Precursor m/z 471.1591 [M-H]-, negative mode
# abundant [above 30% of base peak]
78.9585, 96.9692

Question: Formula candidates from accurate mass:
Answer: C22H30FO8P (+0.3 ppm), C18H31Cl2FN4O5 (+1.7 ppm), C12H31F2N6O7PS (-3.6 ppm), C18H29F4N4O2PS (-4.5 ppm); 158 CHNOPSFCl formulas within 5 ppm
Question: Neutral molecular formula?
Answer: C22H30FO8P
Question: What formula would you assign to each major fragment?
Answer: 96.9692 H2O4P-, 78.9585 O3P-
Question: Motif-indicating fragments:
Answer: 96.9692 = dihydrogen phosphate, 78.9585 = metaphosphate
Question: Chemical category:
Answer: Steroids and steroid derivatives / Pregnane steroids
Question: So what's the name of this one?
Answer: dexamethasone phosphate
Question: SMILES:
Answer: CC1CC2C3CCC4=CC(=O)C=CC4(C)C3(F)C(O)CC2(C)C1(O)C(=O)COP(=O)(O)O
Question: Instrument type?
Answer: Orbitrap ID-X
Question: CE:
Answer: NCE 60%
